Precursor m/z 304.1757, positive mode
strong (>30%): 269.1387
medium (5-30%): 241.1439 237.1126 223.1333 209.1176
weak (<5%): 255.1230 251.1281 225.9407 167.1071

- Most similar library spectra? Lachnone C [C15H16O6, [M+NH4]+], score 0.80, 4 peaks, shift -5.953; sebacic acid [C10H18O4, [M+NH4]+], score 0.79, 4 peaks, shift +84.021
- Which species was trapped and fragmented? [M+NH4]+
- Determine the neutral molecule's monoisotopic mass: 286.1416
- Formula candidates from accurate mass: C14H22O6 (+0.8 ppm), C12H22ClF3N2 (-1.7 ppm), C11H23FO7 (-3.2 ppm), C15H18N4O2 (-3.8 ppm), C7H20ClFN8O (-4.9 ppm); 14 CHNOPSFCl formulas within 5 ppm
- Give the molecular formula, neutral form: C14H22O6
- Compound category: Fatty alcohols
- Canonical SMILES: CCC(C)(C(=O)CC1C(=O)OC(C)(O)C1C)C(=O)OC
- Name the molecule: methyl 2-ethyl-4-[(3R,4R,5S)-5-hydroxy-4,5-dimethyl-2-oxooxolan-3-yl]-2-methyl-3-oxobutanoate
- Organisms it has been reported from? Curvularia spicifera
- Instrument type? Orbitrap ID-X
- Collision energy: NCE 15%
